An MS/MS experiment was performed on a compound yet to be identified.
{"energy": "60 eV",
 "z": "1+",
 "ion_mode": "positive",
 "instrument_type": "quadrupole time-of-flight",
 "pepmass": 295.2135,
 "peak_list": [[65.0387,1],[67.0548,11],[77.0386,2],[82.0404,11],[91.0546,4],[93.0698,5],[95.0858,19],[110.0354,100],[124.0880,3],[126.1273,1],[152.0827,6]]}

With [M+H]+ as the ion type, we get M = 295.2135 - 1.0073 = 294.2062.
The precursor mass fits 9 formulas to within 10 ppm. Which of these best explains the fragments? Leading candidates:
C15H26N4O2 +2.2 ppm, 100%
C13H31N2O3P -3.4 ppm, 74%
C14H31ClN2O2 -4.0 ppm, 65%
C10H27ClN8 +5.1 ppm, 66%
On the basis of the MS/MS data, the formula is C15H26N4O2 (+2.2 ppm; 5 rings and double bonds).
The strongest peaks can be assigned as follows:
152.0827 C7H10N3O+, loss of C8H17NO
110.0354 C4H4N3O+, loss of C11H23NO
95.0858 C7H11+, loss of C8H16N4O2
93.0698 C7H9+, loss of C8H18N4O2
82.0404 C3H4N3+, loss of C12H23NO2
67.0548 C5H7+, loss of C10H20N4O2
Output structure CCCn1cc(NC(=O)N(C)CC2CCCCC2O)cn1, formula C15H26N4O2.
